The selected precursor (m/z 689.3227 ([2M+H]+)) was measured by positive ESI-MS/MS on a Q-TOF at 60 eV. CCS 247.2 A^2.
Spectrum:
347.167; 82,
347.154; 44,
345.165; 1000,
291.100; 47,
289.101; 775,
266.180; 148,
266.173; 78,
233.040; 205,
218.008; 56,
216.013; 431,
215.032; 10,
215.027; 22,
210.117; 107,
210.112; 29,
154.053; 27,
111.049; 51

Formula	C16H25FN2O3S
Rdbe	5
Smiles	CC(C)CN(CC(C)C)C(=O)c1ccc(F)c(NS(C)(=O)=O)c1
